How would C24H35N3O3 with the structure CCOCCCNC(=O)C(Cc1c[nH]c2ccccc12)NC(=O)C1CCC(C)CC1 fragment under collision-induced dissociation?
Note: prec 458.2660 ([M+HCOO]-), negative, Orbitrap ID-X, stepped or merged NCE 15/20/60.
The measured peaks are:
MAJOR (>30%): 412.258 / 159.113 / 131.082 | MODERATE (5-30%): 283.201 / 180.102 / 152.107 / 113.071 / 73.040 / 44.998 | MINOR (<5%): 237.159 / 197.128 / 154.123 / 142.065 / 140.107
